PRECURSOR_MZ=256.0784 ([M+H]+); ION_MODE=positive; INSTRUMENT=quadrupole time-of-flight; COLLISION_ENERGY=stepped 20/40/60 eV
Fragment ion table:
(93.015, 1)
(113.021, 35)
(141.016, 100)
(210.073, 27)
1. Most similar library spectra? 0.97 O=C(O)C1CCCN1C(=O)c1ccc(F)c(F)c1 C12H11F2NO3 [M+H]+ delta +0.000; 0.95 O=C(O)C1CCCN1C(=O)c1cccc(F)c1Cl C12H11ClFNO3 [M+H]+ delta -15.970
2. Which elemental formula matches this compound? C12H11F2NO3
3. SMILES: O=C(O)C1CCCN1C(=O)c1cccc(F)c1F
